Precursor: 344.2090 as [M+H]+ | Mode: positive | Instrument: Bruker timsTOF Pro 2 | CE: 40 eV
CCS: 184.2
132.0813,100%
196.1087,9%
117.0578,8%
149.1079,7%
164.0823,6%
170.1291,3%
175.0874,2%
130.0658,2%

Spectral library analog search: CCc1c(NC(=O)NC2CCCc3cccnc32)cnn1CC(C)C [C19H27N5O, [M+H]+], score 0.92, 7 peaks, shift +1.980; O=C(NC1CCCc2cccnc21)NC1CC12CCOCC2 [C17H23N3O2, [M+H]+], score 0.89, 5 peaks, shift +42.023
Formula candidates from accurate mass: C16H30N3O3P (-2.2 ppm), C18H25N5O2 (+2.6 ppm), C11H30FN7S2 (+8.5 ppm), C16H24F3N5 (+9.7 ppm); 28 CHNOPSFCl formulas within 10 ppm
Which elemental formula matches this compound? C18H25N5O2
Top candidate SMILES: COCCn1nc(C)c(NC(=O)NC2CCCc3cccnc32)c1C
